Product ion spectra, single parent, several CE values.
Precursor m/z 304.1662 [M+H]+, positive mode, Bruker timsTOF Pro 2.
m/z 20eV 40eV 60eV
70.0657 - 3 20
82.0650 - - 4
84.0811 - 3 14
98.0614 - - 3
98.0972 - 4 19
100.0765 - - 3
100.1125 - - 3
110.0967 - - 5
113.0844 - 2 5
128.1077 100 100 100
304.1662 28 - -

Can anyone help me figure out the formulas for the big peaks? 128.1077 C7H14NO+, 98.0972 C6H12N+, 84.0811 C5H10N+, 70.0657 C4H8N+. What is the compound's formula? C16H21N3O3. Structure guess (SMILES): CC1CN(C(C)C(=O)N2CC(=O)Nc3ccccc32)CCO1.
